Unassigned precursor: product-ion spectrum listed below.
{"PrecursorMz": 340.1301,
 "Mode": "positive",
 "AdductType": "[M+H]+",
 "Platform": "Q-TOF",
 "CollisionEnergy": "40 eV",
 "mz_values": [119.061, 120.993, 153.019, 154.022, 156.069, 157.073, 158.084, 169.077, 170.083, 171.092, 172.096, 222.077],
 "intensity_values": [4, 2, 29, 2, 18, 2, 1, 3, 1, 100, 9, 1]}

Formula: C18H17N3O4
Rdbe: 12
Smiles: COC(=O)c1coc(C(=O)N2CCCC2c2nc3ccccc3[nH]2)c1
